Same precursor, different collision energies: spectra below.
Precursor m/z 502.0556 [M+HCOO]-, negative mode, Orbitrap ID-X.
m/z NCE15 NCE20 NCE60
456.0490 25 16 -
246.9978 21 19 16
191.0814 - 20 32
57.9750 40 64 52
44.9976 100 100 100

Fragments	456.0490 C18H16F2N3O5S2-
Formula	C18H17F2N3O5S2
Smiles	COc1ccc(CN(c2ncns2)S(=O)(=O)c2cc(F)c(CO)cc2F)c(OC)c1
